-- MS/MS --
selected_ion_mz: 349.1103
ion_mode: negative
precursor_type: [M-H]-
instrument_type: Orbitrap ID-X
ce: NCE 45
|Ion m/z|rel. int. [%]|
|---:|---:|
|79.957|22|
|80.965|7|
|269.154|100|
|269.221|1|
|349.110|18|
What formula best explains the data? C18H22O5S. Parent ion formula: C18H21O5S-. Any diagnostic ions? 79.957 = SO3 radical anion. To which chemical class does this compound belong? Steroids and steroid derivatives / Sulfated steroids. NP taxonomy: Terpenoids / Steroids / Estrane steroids. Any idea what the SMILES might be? CC12CCC3c4ccc(OS(=O)(=O)O)cc4CCC3C1CCC2=O. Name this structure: Estrone sulfate. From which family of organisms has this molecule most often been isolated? Hominidae.
